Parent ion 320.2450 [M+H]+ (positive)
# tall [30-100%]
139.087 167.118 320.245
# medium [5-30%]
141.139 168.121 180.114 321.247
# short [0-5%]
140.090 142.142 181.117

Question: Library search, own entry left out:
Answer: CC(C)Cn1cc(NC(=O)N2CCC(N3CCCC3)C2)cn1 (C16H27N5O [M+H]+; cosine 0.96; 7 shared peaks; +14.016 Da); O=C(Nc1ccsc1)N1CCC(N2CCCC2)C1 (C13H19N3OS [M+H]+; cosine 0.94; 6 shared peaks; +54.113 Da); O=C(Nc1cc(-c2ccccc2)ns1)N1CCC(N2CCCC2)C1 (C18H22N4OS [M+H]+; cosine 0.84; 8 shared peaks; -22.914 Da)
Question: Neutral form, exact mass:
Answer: 319.2372
Question: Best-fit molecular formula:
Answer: C17H29N5O
Question: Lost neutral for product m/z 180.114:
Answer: C8H16N2
Question: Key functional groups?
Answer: tertiary amine; urea; pyrrolidine; pyrazole
Question: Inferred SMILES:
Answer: Cc1nn(C(C)C)c(C)c1NC(=O)N1C2CCC1CN(C)CC2
Question: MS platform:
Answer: Bruker timsTOF Pro 2
Question: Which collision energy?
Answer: 20 eV
Question: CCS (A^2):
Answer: 178.9
